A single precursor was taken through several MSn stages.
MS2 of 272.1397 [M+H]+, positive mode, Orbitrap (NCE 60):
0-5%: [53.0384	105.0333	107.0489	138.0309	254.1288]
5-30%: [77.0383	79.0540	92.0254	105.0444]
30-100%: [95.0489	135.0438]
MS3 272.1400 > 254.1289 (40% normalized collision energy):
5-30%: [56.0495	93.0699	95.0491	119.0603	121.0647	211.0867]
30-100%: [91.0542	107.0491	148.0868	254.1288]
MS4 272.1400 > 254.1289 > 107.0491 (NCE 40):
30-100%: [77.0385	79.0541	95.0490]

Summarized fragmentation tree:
C15H18N3O2+ -(H2O)-> C15H16N3O+ -(C8H9N3)-> C7H7O+
Question: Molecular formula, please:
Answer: C15H17N3O2
Question: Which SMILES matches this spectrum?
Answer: COc1ccccc1C(=O)Nc1n[nH]c(C2CC2)c1C
